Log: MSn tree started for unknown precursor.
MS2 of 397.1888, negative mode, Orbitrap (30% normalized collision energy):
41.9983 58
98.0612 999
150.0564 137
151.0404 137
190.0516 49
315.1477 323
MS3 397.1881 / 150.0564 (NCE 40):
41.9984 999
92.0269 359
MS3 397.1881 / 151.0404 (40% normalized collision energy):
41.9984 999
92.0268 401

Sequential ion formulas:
C21H25N4O4-, minus C13H17N3O2 gives C8H8NO2-
Question: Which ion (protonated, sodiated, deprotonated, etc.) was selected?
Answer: [M-H]-
Question: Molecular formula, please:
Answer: C21H26N4O4
Question: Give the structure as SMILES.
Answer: COc1cccc(C(=O)NCC(=O)N2CCCCC2c2nnc(C3CCC3)o2)c1
